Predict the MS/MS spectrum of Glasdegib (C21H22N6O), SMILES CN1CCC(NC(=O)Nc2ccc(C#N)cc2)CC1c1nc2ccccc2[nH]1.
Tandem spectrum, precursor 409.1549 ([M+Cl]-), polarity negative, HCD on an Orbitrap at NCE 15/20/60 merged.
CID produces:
229.1450 100 C13H17N4-
373.1763 86 C21H21N6O-
117.0452 21 C7H5N2-
409.1527 11
255.1241 10 C14H15N4O-
212.1185 3 C13H14N3-
41.9980 3 CNO-
